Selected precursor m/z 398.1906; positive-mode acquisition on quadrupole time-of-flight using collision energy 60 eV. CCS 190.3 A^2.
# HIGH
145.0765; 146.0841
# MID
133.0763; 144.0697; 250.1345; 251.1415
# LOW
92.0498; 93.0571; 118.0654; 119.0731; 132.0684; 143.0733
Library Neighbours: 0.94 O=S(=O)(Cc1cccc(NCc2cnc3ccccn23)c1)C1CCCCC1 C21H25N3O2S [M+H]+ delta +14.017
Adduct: [M+H]+
Formula: C22H27N3O2S
Name: 3-[(cyclohexanesulfonyl)methyl]-N-({7-methylimidazo[1,2-a]pyridin-3-yl}methyl)aniline
Smiles: c1cn2c(CNc3cccc(CS(=O)(=O)C4CCCCC4)c3)cnc2cc1C
